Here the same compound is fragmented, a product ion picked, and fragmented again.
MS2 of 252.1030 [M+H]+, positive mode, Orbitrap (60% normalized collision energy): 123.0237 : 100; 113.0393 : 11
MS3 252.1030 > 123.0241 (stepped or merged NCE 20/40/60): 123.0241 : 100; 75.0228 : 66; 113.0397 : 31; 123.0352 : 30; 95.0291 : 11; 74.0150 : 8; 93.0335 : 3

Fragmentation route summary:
C13H15FNO3+ -(C6H11NO2)-> C7H4FO+
{"formula": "C13H14FNO3", "smiles": "O=C(O)C1CCCN(C(=O)c2ccccc2F)C1"}
